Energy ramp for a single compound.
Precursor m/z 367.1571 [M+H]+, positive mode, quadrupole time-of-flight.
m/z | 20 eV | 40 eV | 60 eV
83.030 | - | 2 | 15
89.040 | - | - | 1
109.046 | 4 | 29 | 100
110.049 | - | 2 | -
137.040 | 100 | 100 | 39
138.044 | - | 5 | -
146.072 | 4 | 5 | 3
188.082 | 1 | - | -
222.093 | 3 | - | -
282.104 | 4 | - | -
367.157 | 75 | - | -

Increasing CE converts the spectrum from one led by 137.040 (C8H6FO+) to one led by 109.046 (C7H6F+).
Molecular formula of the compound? C20H19FN4O2. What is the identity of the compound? 4-(3-fluoro-2-methylbenzoyl)-3-(1-phenyl-1H-1,2,4-triazol-5-yl)morpholine. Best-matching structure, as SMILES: Fc1cccc(C(=O)N2CCOCC2c2ncnn2-c2ccccc2)c1C.
